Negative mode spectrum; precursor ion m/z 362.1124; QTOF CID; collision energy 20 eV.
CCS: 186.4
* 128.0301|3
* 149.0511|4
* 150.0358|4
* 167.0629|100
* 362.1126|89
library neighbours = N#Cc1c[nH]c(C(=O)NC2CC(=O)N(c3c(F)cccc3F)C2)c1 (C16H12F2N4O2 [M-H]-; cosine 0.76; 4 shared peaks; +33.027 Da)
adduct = [M-H]-
candidate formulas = C18H16F3N3O2 (+0.6 ppm), C11H16F3N9S (-1.3 ppm), C12H26FNO6S2 (+3.1 ppm), C18H22ClN3OS (+6.8 ppm), C24H14FN3 (+6.9 ppm); 96 CHNOPSFCl formulas within 10 ppm
formula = C18H16F3N3O2
groups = amide; lactam; benzene ring; pyridine; aryl fluoride
smiles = O=C(CCc1cncc(F)c1)NC1CC(=O)N(c2c(F)cccc2F)C1
